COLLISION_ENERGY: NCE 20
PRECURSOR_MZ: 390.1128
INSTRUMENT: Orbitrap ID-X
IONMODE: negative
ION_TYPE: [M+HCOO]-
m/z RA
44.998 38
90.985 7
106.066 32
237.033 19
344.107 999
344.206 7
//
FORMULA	C17H19N3O3S
FRAGMENTS	344.107 C17H18N3O3S-, 106.066 C7H8N-
GROUPS	amide, aniline nitrogen, sulfonamide, benzene ring, pyridine
SMILES	Cc1ccc(CC(=O)Nc2cccc(N3CCCS3(=O)=O)c2)cn1
